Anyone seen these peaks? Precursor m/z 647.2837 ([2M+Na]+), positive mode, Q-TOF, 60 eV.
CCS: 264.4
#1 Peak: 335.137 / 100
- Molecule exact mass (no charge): 312.1474
- What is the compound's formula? C18H20N2O3
- Exercise: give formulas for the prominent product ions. 335.137 C18H20N2NaO3+
